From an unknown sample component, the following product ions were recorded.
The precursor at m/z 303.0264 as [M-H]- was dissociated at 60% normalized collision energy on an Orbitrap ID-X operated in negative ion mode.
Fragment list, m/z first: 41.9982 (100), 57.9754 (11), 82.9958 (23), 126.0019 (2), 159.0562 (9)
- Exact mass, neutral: 304.0340
- The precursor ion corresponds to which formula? C14H11N2O2S2-
- Peak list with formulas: 82.9958 C4H3S-; 57.9754 CNS-; 41.9982 CNO-
- Note: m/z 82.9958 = C4H3S-
- Seeing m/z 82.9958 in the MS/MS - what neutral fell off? C10H8N2O2S
- Motif-indicating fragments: 41.9982 = cyanate
- Neutral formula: C14H12N2O2S2
- Rings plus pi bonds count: 10
- Does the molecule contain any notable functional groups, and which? amide; ketone; aniline nitrogen; benzene ring; thiophene
- Structure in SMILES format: CC(=O)c1cccc(NC(=S)NC(=O)c2cccs2)c1
